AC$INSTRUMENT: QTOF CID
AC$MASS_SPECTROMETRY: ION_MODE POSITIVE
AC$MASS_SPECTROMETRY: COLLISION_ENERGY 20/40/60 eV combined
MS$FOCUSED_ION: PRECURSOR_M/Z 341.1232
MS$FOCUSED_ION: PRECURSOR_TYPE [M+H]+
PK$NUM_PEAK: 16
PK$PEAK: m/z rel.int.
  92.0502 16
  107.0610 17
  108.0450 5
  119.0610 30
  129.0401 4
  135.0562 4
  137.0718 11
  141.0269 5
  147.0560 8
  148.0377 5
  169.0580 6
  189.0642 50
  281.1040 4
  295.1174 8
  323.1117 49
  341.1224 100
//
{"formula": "C15H15F3N4O2", "smiles": "O=C(Cn1nc(C(F)(F)F)c2c1CCC2)Nc1cnccc1CO"}
